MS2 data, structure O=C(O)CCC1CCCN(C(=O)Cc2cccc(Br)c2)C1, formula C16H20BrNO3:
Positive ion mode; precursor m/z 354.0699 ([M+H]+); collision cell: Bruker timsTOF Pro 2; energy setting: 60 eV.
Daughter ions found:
{79.055, 2} = C6H7+,
{80.050, 3} = C5H6N+,
{81.058, 3} = C5H7N+,
{89.039, 5} = C7H5+,
{90.047, 8} = C7H6+,
{96.081, 100} = C6H10N+,
{112.113, 3} = C7H14N+,
{140.108, 26} = C8H14NO+,
{168.966, 66} = C7H6Br+
CCS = 169.9
